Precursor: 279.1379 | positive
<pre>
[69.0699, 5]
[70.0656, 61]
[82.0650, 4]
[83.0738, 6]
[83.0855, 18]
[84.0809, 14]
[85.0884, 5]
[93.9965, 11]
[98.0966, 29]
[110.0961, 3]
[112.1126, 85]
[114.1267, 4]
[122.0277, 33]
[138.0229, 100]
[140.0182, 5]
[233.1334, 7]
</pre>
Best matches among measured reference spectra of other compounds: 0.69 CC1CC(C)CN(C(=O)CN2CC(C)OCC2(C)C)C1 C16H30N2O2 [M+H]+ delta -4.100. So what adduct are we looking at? [M+H]+. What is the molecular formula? C11H22N2O4S. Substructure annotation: carboxylic acid, sulfonamide, piperidine. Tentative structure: CCC1CCN(S(=O)(=O)N(C)C(C)C(=O)O)CC1. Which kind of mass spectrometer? Bruker timsTOF Pro 2. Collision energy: 40 eV. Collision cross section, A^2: 156.4.
